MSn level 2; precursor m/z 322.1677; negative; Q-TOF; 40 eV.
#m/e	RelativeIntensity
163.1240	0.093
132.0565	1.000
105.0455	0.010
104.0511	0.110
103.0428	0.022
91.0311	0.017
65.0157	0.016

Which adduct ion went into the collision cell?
[M-H]-
Chemical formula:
C18H21N5O
Major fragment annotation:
163.1240 C10H15N2-; 132.0565 C7H6N3-; 104.0511 C7H6N-
Identify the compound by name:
5-methyl-N-[5-(3-methylbutyl)pyridin-2-yl]pyrazolo[1,5-a]pyrimidine-6-carboxamide
Structure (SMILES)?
Cc1nc2ccnn2cc1C(=O)Nc1ccc(CCC(C)C)cn1
